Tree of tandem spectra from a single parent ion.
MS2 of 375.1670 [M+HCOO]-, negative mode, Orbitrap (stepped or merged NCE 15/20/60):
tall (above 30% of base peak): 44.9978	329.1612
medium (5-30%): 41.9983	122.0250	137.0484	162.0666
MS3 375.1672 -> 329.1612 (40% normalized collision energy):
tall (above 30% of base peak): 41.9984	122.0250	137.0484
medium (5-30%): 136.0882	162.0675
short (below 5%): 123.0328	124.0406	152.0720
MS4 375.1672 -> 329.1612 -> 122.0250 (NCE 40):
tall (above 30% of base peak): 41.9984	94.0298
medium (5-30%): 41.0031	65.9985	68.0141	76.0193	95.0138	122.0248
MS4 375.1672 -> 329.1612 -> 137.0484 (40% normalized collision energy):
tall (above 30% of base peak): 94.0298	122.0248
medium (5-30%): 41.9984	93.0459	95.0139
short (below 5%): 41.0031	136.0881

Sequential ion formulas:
C18H23N4O5- -(CH2O2)-> C17H21N4O3- -(C10H14N3O)-> C7H7NO2-
FORMULA: C17H22N4O3
SMILES: CCOc1ccc(NC(=O)NC2CCc3[nH]ncc3C2)cc1OC
